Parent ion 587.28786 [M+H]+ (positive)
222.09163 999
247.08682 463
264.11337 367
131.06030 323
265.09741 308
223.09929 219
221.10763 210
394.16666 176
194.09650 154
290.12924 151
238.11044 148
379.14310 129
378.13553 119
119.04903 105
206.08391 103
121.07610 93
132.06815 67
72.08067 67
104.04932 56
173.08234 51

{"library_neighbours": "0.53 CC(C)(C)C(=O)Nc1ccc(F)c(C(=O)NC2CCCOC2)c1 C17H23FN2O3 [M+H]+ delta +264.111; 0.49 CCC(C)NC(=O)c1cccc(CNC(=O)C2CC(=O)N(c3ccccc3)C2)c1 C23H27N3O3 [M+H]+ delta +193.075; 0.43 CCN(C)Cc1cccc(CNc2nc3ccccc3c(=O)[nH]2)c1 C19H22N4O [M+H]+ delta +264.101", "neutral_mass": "586.2805", "candidate_formulas": "C34H34N8O2 (+0.2 ppm), C26H43F4N2O6P (+1.9 ppm), C32H44FN2O3PS (+2.0 ppm), C31H43F4O4P (-5.0 ppm); 225 CHNOPSFCl formulas within 5 ppm", "formula": "C34H34N8O2", "precursor_ion": "C34H35N8O2+", "class": "Anilides", "smiles": "Cc1ccc(NC(=O)c2ccc(CN(CCN(C)C)C(=O)c3cccnc3)cc2)cc1Nc1nccc(-c2cccnc2)n1", "name": "PDGFRalpha kinase inhibitor 1", "instrument": "Orbitrap ID-X", "collision_energy": "NCE 60"}
